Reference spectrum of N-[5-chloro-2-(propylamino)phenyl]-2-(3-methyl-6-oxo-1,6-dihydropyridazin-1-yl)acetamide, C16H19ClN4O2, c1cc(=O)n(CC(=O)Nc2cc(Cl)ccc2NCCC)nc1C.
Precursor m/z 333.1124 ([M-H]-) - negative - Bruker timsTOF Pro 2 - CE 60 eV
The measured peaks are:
m/z|abundance %
82.030|2
94.028|8
95.038|100
96.046|31
109.039|4
123.057|4
131.023|9
151.005|12
151.012|3
165.994|44
167.002|64
179.037|11
180.008|2
Collision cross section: 179.9
